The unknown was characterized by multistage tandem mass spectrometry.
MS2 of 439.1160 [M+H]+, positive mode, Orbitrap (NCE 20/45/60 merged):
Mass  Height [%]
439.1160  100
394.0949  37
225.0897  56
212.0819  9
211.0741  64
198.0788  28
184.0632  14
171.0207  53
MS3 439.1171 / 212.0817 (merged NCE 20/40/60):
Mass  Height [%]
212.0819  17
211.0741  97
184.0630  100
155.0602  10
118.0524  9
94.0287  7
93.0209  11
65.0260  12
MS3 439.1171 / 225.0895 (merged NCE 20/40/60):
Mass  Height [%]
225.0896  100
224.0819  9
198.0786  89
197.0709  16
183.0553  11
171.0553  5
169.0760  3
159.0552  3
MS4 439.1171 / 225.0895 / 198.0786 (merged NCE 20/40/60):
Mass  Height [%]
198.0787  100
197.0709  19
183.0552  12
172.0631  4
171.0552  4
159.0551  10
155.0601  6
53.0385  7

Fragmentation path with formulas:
C22H20ClN4O4+, minus C10H10ClNO3 gives C12H10N3O+
{"formula": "C22H19ClN4O4", "smiles": "COc1cc(CNc2cccc(-c3nc4ncccc4o3)c2)cc(Cl)c1OCC(N)=O"}
